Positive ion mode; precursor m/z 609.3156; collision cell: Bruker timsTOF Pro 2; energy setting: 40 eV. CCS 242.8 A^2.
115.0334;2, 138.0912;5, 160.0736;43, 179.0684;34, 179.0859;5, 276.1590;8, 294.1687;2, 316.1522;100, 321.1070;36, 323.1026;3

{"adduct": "[2M+Na]+", "formula": "C16H23NO4", "precursor_ion": "C32H46N2NaO8+", "fragments": "316.1522 C16H23NNaO4+; 276.1590 C16H22NO3+; 179.0684 C8H12NaO3+; 160.0736 C8H11NNaO+; 138.0912 C8H12NO+", "rdbe": "6", "groups": "carboxylic acid, amide, benzene ring", "smiles": "CCOc1ccccc1NC(=O)CC(CC)(CC)C(=O)O"}
